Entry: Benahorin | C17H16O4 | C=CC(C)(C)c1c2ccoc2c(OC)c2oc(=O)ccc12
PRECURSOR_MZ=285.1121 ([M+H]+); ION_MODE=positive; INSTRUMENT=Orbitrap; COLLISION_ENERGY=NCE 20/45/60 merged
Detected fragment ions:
(285.1126, 1.00); (255.0655, 0.44); (240.0421, 0.07); (199.0756, 0.07); (253.0499, 0.06); (212.0472, 0.06); (227.0707, 0.06); (270.0890, 0.05); (227.0342, 0.05); (171.0807, 0.05); (197.0599, 0.03); (239.0342, 0.03); (184.0521, 0.03); (283.0971, 0.03); (171.0444, 0.03); (268.0734, 0.03); (143.0856, 0.03); (211.0757, 0.02); (269.0814, 0.02); (128.0621, 0.02)
